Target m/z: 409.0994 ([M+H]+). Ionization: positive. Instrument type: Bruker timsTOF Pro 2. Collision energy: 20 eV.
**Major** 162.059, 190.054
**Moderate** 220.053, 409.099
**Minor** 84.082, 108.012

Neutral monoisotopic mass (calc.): 408.0911. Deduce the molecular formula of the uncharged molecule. C19H21ClN2O4S. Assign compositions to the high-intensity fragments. 220.053 C12H11ClNO+, 190.054 C7H12NO3S+, 162.059 C6H12NO2S+. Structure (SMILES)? CS(=O)(=O)N1CCC(C(=O)Nc2ccc(Oc3ccccc3Cl)cc2)CC1.
